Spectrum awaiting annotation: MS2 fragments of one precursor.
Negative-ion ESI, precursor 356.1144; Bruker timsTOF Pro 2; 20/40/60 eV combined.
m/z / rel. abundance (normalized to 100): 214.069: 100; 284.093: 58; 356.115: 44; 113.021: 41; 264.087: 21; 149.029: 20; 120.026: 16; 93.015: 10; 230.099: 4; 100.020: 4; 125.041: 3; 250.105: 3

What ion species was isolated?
[M-H]-
Which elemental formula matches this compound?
C17H21F2NO3S
Substructures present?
carboxylic acid; amide; thioether; benzene ring; aryl fluoride
Identify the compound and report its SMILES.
Fc1c(F)cccc1CN(CCC(=O)O)C(=O)CC1CCSCC1
